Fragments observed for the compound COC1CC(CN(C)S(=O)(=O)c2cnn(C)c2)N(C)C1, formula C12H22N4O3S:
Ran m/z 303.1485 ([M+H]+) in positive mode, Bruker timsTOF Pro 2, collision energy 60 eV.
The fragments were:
strong (>30%): 82.0659 [C5H8N+] 96.0812 [C6H10N+] 80.0504 [C5H6N+]
medium (5-30%): 81.0582 [C5H7N+] 94.0653 [C6H8N+] 84.0814 [C5H10N+] 145.0070 [C4H5N2O2S+] 128.1075 [C7H14NO+] 114.0920 [C6H12NO+] 67.0422 [C4H5N+] 68.0500 [C4H6N+] 97.0764 [C5H9N2+] 98.0601 [C5H8NO+]
weak (<5%): 77.0391 [C6H5+] 79.0551 [C6H7+] 84.0449 [C4H6NO+]
